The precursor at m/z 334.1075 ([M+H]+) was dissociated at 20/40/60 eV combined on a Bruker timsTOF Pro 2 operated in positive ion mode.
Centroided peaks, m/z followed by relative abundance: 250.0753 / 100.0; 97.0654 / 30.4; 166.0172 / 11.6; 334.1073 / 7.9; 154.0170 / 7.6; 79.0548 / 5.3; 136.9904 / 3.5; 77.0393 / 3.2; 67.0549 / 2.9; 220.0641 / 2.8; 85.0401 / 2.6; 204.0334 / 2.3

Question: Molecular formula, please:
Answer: C15H16ClN5O2
Question: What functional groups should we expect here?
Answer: aniline nitrogen; nitrile; pyridine; aryl chloride
Question: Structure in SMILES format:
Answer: Cc1noc(C(Nc2ncc(C#N)cc2Cl)C2CCOCC2)n1
